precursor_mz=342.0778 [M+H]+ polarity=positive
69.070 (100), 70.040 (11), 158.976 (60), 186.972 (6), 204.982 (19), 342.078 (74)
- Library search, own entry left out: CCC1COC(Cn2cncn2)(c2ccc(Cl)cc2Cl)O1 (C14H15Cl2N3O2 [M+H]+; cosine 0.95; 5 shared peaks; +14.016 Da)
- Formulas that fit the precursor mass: C12H20ClNO6S (+1.6 ppm), C7H16F4N5O2PS (+2.0 ppm), C15H17Cl2N3O2 (+2.2 ppm), C7H15ClF3N5O5 (-2.5 ppm), C14H11N7O2S (+3.0 ppm); 46 CHNOPSFCl formulas within 5 ppm
- What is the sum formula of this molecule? C15H17Cl2N3O2
- Give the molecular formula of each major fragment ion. 204.982 C8H7Cl2O2+, 186.972 C8H5Cl2O+, 158.976 C7H5Cl2+, 70.040 C2H4N3+, 69.070 C5H9+
- Is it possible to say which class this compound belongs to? Halobenzenes
- Title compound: Propiconazole
- Please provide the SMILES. CCCC1COC(Cn2cncn2)(c2ccc(Cl)cc2Cl)O1
- Instrument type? Orbitrap ID-X
- Collision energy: NCE 20%
